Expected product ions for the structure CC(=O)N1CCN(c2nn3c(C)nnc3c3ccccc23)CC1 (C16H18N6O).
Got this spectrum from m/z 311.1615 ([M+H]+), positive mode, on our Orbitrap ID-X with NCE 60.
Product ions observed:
BEGIN PEAKS
[56.050,100%] = C3H6N+
[157.076,82%]
[85.076,54%] = C4H9N2+
[185.082,35%] = C10H9N4+
[129.045,32%]
[130.065,25%]
[112.076,24%] = C6H10NO+
[226.109,23%] = C12H12N5+
[58.065,22%] = C3H8N+
[70.065,20%] = C4H8N+
[200.093,13%] = C10H10N5+
[43.018,12%] = C2H3O+
[57.045,10%]
[212.093,9%] = C11H10N5+
[144.056,8%]
[269.151,7%] = C14H17N6+
END PEAKS
